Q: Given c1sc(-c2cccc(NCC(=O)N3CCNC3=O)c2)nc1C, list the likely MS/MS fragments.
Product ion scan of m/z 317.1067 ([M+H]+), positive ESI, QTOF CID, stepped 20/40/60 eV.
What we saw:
strong (>30%): 203.064 317.107
medium (5-30%): 127.051 131.061 174.038 187.045 202.053 231.059
